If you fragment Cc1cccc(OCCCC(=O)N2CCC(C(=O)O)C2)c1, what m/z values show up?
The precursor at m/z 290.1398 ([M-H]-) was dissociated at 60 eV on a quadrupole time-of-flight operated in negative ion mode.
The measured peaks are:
**>30%** 107.050
**5-30%** 92.027,106.043
**<5%** 114.057
Collision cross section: 171.1
